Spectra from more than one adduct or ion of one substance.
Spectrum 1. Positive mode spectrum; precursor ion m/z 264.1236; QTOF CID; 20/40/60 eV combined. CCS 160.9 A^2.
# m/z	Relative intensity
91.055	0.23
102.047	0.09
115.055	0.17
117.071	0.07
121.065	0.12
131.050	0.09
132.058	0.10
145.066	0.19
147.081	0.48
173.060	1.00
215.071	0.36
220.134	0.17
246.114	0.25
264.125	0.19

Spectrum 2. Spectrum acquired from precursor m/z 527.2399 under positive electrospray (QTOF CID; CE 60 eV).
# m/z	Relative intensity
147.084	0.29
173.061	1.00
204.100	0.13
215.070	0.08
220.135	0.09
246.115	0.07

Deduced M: 263.1163 from 264.1236 as [M+H]+, 263.1163 from 527.2399 as [2M+H]+.
Q: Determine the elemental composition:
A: C14H17NO4
Q: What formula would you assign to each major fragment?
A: from the [M+H]+ precursor, 246.114 C14H16NO3+, 215.071 C13H11O3+, 173.060 C11H9O2+, 147.081 C10H11O+, 91.055 C7H7+
Q: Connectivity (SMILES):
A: COc1ccc(C2C(C(=O)O)CCC(=O)N2C)cc1
